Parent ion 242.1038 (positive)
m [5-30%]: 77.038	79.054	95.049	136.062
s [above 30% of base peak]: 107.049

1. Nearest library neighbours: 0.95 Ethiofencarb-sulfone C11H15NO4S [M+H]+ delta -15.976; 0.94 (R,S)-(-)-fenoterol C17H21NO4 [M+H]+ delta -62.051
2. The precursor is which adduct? [M+H]+
3. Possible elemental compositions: C12H11N5O (+0.7 ppm), C12H19NS2 (+2.6 ppm), C9H12FN5O2 (-4.1 ppm); 5 CHNOPSFCl formulas within 5 ppm
4. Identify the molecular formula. C12H11N5O
5. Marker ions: 136.062 = protonated adenine; 77.038 = phenyl
6. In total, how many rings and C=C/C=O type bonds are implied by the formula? 10
7. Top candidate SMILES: [nH]1cnc2ncnc(NCc3cccc(O)c3)c12
8. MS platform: Orbitrap ID-X
9. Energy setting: NCE 60%
